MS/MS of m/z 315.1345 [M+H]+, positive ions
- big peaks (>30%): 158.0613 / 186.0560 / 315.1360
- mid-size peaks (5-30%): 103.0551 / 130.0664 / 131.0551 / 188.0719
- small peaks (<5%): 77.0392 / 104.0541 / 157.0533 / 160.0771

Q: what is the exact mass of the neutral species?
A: 314.1267
Q: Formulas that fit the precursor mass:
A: C17H18N2O4 (+1.8 ppm), C8H23N6O3PS (-5.6 ppm), C7H20Cl2N10 (+7.3 ppm); 48 CHNOPSFCl formulas within 10 ppm
Q: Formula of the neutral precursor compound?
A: C17H18N2O4
Q: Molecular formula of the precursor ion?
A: C17H19N2O4+
Q: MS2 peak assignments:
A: 186.0560 C11H8NO2+, 158.0613 C10H8NO+, 130.0664 C9H8N+
Q: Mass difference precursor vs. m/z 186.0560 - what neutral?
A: C6H11NO2
Q: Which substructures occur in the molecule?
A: carboxylic acid; amide; pyridine; piperidine; furan
Q: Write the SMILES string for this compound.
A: C1CCC(C(=O)O)CN1C(=O)c1ccc(-c2ccco2)nc1C
Q: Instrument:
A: Bruker timsTOF Pro 2
Q: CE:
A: 20/40/60 eV combined
Q: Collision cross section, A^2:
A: 172.3
